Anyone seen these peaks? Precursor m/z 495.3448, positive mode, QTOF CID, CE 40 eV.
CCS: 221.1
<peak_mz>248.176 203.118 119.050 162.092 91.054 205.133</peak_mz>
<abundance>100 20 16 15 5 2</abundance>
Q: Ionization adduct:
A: [2M+H]+
Q: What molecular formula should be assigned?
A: C14H21N3O
Q: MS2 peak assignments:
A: 248.176 C14H22N3O+, 203.118 C12H15N2O+, 162.092 C10H12NO+, 119.050 C8H7O+, 91.054 C7H7+
Q: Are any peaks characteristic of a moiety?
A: 91.054 = benzyl/tropylium
Q: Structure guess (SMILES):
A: CN(C)Cc1cccc(C(=O)N2CCC(N)C2)c1
